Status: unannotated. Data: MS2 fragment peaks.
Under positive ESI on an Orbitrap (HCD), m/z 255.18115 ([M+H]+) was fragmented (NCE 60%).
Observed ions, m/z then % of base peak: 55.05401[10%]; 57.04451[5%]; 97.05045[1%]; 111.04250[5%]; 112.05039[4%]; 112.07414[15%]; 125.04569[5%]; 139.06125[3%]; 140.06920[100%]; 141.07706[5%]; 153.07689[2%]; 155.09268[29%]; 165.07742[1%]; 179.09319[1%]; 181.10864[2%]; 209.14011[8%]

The [M+H]+ assignment implies a neutral mass of 255.18115 - 1.0073 = 254.1739 Da.
Searched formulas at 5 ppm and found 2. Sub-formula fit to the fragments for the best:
C12H22N4O2 -1.6 ppm, 99%
C7H23ClN8 +1.8 ppm, 64%
Peak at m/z 155.09268: consistent with C6H11N4O+ from C12H22N4O2, impossible for C7H23ClN8.
Most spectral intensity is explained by C12H22N4O2; it sits at -1.6 ppm with RDBE 4.
Identify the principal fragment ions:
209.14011 C10H17N4O+, loss of C2H6O
155.09268 C6H11N4O+, loss of C6H12O
141.07706 C5H9N4O+, loss of C7H14O
140.06920 C5H8N4O+, loss of C7H15O
112.07414 C4H8N4+, loss of C8H15O2
55.05401 C4H7+, loss of C8H16N4O2
Product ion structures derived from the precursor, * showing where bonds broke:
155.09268 *Nc1nc(NC)ncc1OC
55.05401 *CCCC
Matched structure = Interferon receptor agonist, C12H22N4O2, CCCCC(CO)Nc1nc(NC)ncc1OC
